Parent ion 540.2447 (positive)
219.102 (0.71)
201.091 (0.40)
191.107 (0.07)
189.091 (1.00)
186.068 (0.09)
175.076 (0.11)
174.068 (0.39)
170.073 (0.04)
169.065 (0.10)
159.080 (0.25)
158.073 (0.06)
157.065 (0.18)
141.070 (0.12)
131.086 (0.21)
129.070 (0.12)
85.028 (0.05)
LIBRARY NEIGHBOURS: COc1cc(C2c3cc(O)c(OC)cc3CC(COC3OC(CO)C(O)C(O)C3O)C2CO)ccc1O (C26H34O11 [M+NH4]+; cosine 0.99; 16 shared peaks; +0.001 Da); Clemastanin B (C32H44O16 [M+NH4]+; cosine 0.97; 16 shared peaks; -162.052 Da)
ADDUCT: [M+NH4]+
NEUTRAL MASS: 522.2101
CANDIDATE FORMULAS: C26H34O11 (+1.5 ppm), C18H38ClF2N6O3PS (-2.2 ppm), C22H38F4O5S2 (+2.3 ppm), C20H27F5N8O3 (-3.4 ppm); 194 CHNOPSFCl formulas within 5 ppm
FORMULA: C26H34O11
PRECURSOR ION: C26H38NO11+
FRAGMENTS: 219.102 C13H15O3+, 201.091 C13H13O2+, 189.091 C12H13O2+, 174.068 C11H10O2+, 159.080 C11H11O+
CLASS: Lignans, neolignans and related compounds > Lignan glycosides
NP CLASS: Shikimates and Phenylpropanoids; Lignans
GROUPS: phenol; alcohol; methoxy; glycoside; benzene ring
SMILES: C1(O)C(O)C(CO)OC(OCC2C(CO)Cc3cc(OC)c(O)cc3C2c2ccc(O)c(OC)c2)C1O
NAME: Isolariciresinol 9'-O-glucoside
INSTRUMENT: Orbitrap ID-X
COLLISION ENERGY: NCE 60%
